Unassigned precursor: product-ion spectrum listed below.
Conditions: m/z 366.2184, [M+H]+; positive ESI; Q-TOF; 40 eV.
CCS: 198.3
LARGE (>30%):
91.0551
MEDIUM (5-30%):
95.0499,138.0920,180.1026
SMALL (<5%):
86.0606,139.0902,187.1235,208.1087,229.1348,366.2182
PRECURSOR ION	C22H28N3O2+
DIAGNOSTIC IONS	91.0551 = benzyl/tropylium
FORMULA	C22H27N3O2
SMILES	Cc1nn(Cc2ccccc2)c(C)c1C1COCCN1C(=O)C#CC(C)C
